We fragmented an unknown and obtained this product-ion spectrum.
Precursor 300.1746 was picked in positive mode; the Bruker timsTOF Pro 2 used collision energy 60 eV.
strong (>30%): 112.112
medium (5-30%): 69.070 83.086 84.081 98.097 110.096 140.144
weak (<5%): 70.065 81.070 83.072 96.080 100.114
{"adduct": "[M+H]+", "neutral_mass": "299.1667", "precursor_ion": "C14H26N3O2S+", "formula": "C14H25N3O2S", "smiles": "N1(CC(C)NS(=O)(=O)CC2(C#N)CC2)CCCC(C)C1"}
